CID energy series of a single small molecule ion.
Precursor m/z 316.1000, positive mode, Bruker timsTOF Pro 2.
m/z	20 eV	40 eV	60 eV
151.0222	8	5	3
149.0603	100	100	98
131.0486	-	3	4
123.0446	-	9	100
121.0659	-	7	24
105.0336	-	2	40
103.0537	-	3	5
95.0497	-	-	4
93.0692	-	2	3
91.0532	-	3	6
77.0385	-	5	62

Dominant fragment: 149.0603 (C9H9O2+) at low energy, 123.0446 (C7H7O2+) at high energy.
Which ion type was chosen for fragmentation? [M+H]+
Main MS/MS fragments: 149.0603 C9H9O2+, 123.0446 C7H7O2+, 121.0659 C8H9O+, 105.0336 C7H5O+, 77.0385 C6H5+
Composition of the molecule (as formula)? C17H17NO3S
Give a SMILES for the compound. CSc1ccccc1C(=O)NCc1ccc2c(c1)OCCO2
